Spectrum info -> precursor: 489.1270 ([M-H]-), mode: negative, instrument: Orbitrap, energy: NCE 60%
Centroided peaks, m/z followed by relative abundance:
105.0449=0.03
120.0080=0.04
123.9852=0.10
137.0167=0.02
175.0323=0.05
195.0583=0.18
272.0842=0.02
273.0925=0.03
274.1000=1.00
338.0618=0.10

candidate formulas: C22H26N4O5S2 (-0.4 ppm), C24H23N6O2PS (+0.4 ppm), C23H24F5O4P (+2.1 ppm), C18H28F2O11S (+4.6 ppm); 220 CHNOPSFCl formulas within 5 ppm
formula: C22H26N4O5S2
precursor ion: C22H25N4O5S2-
class: Sulfanilides
smiles: COc1ccc(NS(=O)(=O)c2cc(-c3nc(C)c(C(=O)N4CCCC4)s3)n(C)c2)c(OC)c1
